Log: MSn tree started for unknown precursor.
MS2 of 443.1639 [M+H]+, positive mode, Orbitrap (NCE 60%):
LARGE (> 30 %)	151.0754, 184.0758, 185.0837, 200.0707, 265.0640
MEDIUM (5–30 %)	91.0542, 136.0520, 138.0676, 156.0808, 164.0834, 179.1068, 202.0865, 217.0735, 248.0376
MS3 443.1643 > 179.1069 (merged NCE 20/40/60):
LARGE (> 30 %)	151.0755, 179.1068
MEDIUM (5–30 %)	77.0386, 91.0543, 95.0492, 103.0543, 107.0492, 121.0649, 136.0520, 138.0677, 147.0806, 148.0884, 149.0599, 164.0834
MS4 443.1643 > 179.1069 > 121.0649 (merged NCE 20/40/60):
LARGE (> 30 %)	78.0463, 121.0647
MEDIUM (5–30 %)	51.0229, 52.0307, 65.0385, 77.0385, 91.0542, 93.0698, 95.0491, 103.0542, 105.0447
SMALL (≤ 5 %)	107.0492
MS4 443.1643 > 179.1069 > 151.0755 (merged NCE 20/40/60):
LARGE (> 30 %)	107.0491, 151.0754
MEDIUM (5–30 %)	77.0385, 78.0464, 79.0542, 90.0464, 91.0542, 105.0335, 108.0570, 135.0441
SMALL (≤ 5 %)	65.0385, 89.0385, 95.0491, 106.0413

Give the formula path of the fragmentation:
C23H27N2O5S+ -(C12H12N2O3S)-> C11H15O2+ -(C3H6O)-> C8H9O+
C23H27N2O5S+ -(C12H12N2O3S)-> C11H15O2+ -(C2H4)-> C9H11O2+
{"formula": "C23H26N2O5S", "smiles": "COc1ccc(CC(C)NS(=O)(=O)c2cc3c4c(c2)c(C)cc(=O)n4CC3)cc1OC"}
